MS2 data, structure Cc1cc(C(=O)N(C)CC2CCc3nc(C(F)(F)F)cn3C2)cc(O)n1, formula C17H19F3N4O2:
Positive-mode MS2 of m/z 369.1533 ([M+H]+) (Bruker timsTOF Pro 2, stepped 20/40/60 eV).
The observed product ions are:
(80.0503,3),(108.0449,24) C6H6NO+,(110.0408,4),(136.0401,33) C7H6NO2+,(138.0357,18)
(161.0720,5),(163.0673,18),(168.0503,5),(183.0736,28),(203.0801,11) C9H10F3N2+
(286.0997,3),(301.1470,4),(309.1353,4) C17H17N4O2+,(329.1415,72) C17H18FN4O2+,(349.1479,100) C17H19F2N4O2+
(369.1540,50) C17H20F3N4O2+
